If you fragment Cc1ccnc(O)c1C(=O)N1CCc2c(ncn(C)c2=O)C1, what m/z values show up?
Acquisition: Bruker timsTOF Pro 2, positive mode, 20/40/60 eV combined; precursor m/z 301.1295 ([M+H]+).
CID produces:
| m/z | rel. int. |
|---|---|
| 80.049 | 132 |
| 108.045 | 54 |
| 136.040 | 999 |
| 137.072 | 34 |
| 166.099 | 192 |
| 301.129 | 62 |
CCS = 169.9
